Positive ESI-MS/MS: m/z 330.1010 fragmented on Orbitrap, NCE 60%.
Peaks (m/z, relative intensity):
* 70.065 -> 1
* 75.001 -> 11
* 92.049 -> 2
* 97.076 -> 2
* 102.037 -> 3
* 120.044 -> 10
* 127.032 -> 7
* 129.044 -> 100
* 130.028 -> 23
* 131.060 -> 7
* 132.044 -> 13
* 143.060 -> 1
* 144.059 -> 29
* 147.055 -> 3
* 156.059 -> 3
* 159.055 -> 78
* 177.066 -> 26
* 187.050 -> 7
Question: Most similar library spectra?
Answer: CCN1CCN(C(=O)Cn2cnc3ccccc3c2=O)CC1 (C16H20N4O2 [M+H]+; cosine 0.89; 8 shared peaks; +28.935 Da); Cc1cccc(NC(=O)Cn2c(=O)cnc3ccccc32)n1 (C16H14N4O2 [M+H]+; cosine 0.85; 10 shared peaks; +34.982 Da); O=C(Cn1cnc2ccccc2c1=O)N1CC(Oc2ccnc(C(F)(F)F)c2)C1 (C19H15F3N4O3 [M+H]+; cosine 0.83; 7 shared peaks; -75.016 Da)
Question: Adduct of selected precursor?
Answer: [M+H]+
Question: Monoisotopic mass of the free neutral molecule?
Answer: 329.0946
Question: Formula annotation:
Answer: C15H15N5O2S
Question: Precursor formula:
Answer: C15H16N5O2S+
Question: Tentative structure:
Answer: CCCc1nnc(NC(=O)Cn2cnc3ccccc3c2=O)s1
